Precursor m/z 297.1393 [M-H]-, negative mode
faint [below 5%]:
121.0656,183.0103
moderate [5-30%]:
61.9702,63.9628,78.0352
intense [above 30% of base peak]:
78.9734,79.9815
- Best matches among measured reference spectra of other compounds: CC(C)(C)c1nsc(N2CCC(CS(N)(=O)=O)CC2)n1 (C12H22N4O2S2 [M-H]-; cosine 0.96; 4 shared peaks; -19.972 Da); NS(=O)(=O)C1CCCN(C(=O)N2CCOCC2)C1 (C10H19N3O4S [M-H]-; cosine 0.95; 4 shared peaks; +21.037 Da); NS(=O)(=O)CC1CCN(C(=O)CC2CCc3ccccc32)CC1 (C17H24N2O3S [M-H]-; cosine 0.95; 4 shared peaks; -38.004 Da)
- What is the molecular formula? C13H22N4O2S
- Interpreted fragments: 79.9815 H2NO2S-; 78.9734 HNO2S-; 78.0352 C5H4N-; 63.9628 O2S-; 61.9702 NOS-
- What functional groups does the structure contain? sulfonamide; piperidine; pyrimidine
- Compound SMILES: CCc1cc(N2CCC(CS(N)(=O)=O)CC2)nc(C)n1
- Which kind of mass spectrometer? Bruker timsTOF Pro 2
- CE: 60 eV
- Collision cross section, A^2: 183.4
